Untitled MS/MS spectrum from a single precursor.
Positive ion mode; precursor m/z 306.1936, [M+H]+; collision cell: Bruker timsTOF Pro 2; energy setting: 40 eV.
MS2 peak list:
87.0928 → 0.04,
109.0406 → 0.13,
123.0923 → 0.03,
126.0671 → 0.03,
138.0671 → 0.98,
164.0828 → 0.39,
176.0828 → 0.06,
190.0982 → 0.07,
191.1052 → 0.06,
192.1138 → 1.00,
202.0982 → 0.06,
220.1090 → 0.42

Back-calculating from [M+H]+, 306.1936 - 1.0073 yields a neutral mass of 305.1863 Da.
Only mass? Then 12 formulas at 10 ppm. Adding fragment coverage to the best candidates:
C12H24FN5O3 0.0 ppm, 98%
C13H28N3O3P -1.7 ppm, 64%
C15H23N5O2 +3.8 ppm, 100%
C10H24ClN9 +6.6 ppm, 99%
Fragment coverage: C15H23N5O2 equals C10H24ClN9. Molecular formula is C15H23N5O2 (+3.8 ppm, RDBE 7).
Working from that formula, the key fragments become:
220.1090 C11H14N3O2+, loss of C4H10N2
192.1138 C10H14N3O+, loss of C5H10N2O
164.0828 C8H10N3O+, loss of C7H14N2O
138.0671 C6H8N3O+, loss of C9H16N2O
109.0406 C5H5N2O+, loss of C10H19N3O
Output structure COc1ccnc(N2CCC(C(=O)N3CCC(N)C3)CC2)n1, formula C15H23N5O2.
